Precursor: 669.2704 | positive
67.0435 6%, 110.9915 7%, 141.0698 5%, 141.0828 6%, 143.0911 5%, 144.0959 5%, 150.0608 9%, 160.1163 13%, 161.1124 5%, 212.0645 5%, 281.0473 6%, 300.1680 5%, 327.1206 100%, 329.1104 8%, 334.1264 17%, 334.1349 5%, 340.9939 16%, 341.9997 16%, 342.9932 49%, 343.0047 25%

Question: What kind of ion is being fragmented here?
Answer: [2M+H]+
Question: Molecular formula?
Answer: C20H18N2O3
Question: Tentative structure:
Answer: Cc1cccc2c1OCCC2NC(=O)c1c[nH]c(=O)c2ccccc12
Question: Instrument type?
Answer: Bruker timsTOF Pro 2
Question: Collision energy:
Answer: 20/40/60 eV combined
Question: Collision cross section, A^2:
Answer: 240.1
